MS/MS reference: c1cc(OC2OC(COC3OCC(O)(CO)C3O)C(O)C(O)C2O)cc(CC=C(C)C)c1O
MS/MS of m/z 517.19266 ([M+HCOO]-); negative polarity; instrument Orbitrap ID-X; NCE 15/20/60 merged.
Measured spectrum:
M/Z | height
---: | ---:
59.01352 | 650
71.01356 | 477
73.02921 | 97
85.02924 | 70
89.02422 | 235
97.02929 | 102
99.00858 | 89
115.03996 | 67
121.02938 | 109
125.02429 | 159
149.04547 | 96
177.09203 | 157
191.05569 | 72
233.06575 | 181
293.08639 | 999
471.18554 | 629
